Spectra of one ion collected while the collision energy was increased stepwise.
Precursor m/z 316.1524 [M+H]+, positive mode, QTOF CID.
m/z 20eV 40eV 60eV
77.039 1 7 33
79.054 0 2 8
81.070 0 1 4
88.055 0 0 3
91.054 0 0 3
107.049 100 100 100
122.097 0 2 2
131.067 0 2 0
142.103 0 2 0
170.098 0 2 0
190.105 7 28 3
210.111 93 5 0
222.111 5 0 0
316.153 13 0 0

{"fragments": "210.111 C9H15F3NO+, 190.105 C9H14F2NO+, 107.049 C7H7O+, 77.039 C6H5+", "formula": "C16H20F3NO2", "smiles": "CN(Cc1ccc(O)cc1)C(=O)C1CCCCC1C(F)(F)F"}
